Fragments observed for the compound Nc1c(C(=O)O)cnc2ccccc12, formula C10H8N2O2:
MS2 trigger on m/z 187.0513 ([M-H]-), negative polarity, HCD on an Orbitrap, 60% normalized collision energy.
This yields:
50.0032|0.03, 65.0140|0.05, 92.0500|0.14, 102.0344|0.05, 116.0501|0.22, 117.0452|0.14, 141.0454|0.05 C9H5N2-, 143.0608|1.00 C9H7N2-
